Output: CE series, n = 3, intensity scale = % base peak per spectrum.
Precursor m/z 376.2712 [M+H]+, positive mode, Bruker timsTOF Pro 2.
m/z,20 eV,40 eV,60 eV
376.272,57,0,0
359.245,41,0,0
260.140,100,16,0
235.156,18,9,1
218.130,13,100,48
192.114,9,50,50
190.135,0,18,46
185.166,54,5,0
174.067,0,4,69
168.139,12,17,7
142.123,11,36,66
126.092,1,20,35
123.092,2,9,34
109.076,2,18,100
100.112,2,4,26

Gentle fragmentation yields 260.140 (C14H18N3O2+) as the main ion, while stronger fragmentation makes 109.076 (C6H9N2+) the main ion.
formula	C20H33N5O2
smiles	CCn1cc(C2NC(=O)CCC2NC(C)CC(=O)N2CCCCCC2)cn1
